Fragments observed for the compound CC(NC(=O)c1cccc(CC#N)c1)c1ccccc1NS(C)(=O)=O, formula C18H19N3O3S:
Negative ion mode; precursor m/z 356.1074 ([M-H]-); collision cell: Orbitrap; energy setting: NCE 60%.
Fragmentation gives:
mz,intensity,formula
41.9983,999,CNO-
63.9623,141,O2S-
76.9702,126,CHO2S-
78.9858,235,CH3O2S-
116.0507,168,C8H6N-
118.0664,126,C8H8N-
159.0566,114,C9H7N2O-
196.0443,101,C9H10NO2S-
